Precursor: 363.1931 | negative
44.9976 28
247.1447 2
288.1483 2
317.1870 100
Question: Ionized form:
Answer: [M+HCOO]-
Question: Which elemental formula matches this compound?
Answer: C18H26N2O3
Question: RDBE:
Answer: 7
Question: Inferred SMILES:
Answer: CCCC(=O)N1CCC(C(=O)Nc2ccc(OCC)cc2)CC1
Question: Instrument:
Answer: Orbitrap ID-X
Question: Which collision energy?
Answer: NCE 20%
